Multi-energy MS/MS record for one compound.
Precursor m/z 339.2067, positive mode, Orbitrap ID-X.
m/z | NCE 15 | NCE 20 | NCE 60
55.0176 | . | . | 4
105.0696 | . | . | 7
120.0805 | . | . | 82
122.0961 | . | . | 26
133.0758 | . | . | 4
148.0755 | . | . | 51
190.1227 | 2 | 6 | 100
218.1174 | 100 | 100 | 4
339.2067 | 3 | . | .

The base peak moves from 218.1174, C13H16NO2+, at the lowest energy to 190.1227, C12H16NO+, at the highest.
ADDUCT	[M+H]+
FRAGMENTS	218.1174 C13H16NO2+, 190.1227 C12H16NO+, 148.0755 C9H10NO+, 122.0961 C8H12N+, 120.0805 C8H10N+
FORMULA	C21H26N2O2
SMILES	Cc1ccc(NC(=O)CCCC(=O)Nc2ccc(C)c(C)c2)cc1C
NAME	N,N'-bis(3,4-dimethylphenyl)pentanediamide
